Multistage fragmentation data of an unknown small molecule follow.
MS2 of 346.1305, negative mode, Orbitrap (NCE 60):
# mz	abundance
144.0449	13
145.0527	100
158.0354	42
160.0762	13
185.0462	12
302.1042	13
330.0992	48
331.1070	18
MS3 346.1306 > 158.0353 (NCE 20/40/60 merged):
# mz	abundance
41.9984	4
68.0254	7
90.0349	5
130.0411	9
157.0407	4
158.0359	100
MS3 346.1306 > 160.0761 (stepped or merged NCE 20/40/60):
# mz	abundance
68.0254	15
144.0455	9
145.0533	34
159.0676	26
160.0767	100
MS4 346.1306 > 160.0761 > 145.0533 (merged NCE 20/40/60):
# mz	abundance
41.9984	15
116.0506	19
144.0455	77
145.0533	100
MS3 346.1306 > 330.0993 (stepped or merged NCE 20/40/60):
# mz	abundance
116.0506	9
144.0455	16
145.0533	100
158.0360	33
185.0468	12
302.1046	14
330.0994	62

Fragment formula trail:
C19H16N5O2- -(C9H6N4O)-> C10H10NO- -(CH3)-> C9H7NO-
C19H16N5O2- -(CH4)-> C18H12N5O2-
{"adduct": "[M-H]-", "formula": "C19H17N5O2", "smiles": "CC1(C)C(=O)Nc2ccc(C(=O)Nc3ccc(-n4cnnc4)cc3)cc21", "name": "3,3-dimethyl-2-oxo-N-[4-(4H-1,2,4-triazol-4-yl)phenyl]-2,3-dihydro-1H-indole-5-carboxamide"}
